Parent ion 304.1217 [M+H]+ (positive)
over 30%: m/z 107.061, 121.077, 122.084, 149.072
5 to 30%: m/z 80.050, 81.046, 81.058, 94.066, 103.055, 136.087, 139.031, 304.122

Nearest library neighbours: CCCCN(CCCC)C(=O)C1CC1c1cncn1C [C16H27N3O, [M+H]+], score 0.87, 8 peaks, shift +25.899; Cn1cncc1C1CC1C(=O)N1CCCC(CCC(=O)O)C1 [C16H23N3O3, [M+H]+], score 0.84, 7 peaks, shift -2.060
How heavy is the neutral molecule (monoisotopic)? 303.1138
Possible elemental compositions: C16H18ClN3O (+1.9 ppm), C15H18N3O2P (+2.5 ppm), C8H22ClN5O3S (+4.1 ppm), C9H20F2N3O4P (-5.0 ppm), C9H21NO10 (-7.0 ppm); 38 CHNOPSFCl formulas within 10 ppm
Composition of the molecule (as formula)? C16H18ClN3O
MS2 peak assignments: 149.072 C8H9N2O+; 139.031 C8H8Cl+; 122.084 C7H10N2+; 121.077 C7H9N2+; 107.061 C6H7N2+; 103.055 C8H7+; 94.066 C6H8N+; 80.050 C5H6N+
Candidate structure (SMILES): Cn1cncc1C1CC1C(=O)NCCc1cccc(Cl)c1
Which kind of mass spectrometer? Bruker timsTOF Pro 2
Energy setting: 40 eV
CCS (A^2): 172.2
